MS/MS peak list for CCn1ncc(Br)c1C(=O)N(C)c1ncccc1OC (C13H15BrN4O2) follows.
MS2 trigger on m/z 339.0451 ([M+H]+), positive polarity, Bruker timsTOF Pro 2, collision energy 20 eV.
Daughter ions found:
{"mz_values": [165.066, 200.966, 339.046, 213.998, 108.045, 137.071], "intensity_values": [1000, 520, 434, 417, 57, 34], "ion": ["C8H9N2O2+", "C6H6BrN2O+", "C13H16BrN4O2+", "C7H9BrN3+", "C6H6NO+", "C7H9N2O+"]}
